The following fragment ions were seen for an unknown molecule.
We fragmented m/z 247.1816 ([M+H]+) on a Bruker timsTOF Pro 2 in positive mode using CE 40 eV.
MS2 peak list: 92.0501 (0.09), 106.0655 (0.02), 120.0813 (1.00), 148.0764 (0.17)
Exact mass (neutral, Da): 246.1732
Major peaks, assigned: 148.0764 C9H10NO+, 120.0813 C8H10N+, 92.0501 C6H6N+
Assignment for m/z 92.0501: C6H6N+
Which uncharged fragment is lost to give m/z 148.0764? C6H13N
Molecular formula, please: C15H22N2O
Anyone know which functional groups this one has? amide; pyridine
Write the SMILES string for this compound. c1ccc(CCCC(=O)N(C)C2CCCC2)nc1
